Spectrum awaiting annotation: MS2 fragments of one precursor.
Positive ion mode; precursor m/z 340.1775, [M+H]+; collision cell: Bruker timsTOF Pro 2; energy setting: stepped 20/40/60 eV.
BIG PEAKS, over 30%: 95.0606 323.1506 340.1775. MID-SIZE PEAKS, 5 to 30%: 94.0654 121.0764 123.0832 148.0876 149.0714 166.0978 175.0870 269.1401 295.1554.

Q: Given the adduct [M+H]+, what is the neutral mass? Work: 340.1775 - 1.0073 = 339.1702 Da.
How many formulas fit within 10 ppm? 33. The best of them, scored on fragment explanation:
C18H21N5O2 +2.1 ppm, 96%
C16H26N3O3P -2.8 ppm, 96%
C13H22ClN9 +4.6 ppm, 91%
Coverage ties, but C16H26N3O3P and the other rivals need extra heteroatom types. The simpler C18H21N5O2 is right (+2.1 ppm; RDBE 11).
My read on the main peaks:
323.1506 C18H19N4O2+, loss of ammonia (H3N)
295.1554 C17H19N4O+, loss of formamide (or NH3 + CO) (CH3NO)
269.1401 C15H17N4O+, loss of C3H5NO
175.0870 C10H11N2O+, loss of C8H11N3O
166.0978 C8H12N3O+, loss of C10H10N2O
149.0714 C8H9N2O+, loss of C10H13N3O
121.0764 C7H9N2+, loss of C11H13N3O2
95.0606 C5H7N2+, loss of C13H15N3O2
94.0654 C6H8N+, loss of C12H14N4O2
Fragment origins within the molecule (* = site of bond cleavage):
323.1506 *C(=O)C1CN(CCOc2cccc(C#N)c2)CC1c1cnn(C)c1
295.1554 *C1CN(CCOc2cccc(C#N)c2)CC1c1cnn(C)c1
269.1401 *C(CN(*)CCOc1cccc(C#N)c1)c1cnn(C)c1
95.0606 *C(*)c1cnn(C)c1
Result: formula C18H21N5O2, SMILES C(N)(=O)C1CN(CCOc2cccc(C#N)c2)CC1c1cnn(C)c1
